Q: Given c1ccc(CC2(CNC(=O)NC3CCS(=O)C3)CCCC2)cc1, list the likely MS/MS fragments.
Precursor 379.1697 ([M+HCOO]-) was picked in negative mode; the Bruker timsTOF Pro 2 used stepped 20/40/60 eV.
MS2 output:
- S (above 30% of base peak): 231.150 [C14H19N2O-] 333.164 [C18H25N2O2S-] 379.169
- M (5-30%): 283.181 [C18H23N2O-]
- W (below 5%): 100.022 [C4H6NS-] 269.164 [C17H21N2O-]
CCS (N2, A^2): 206.2
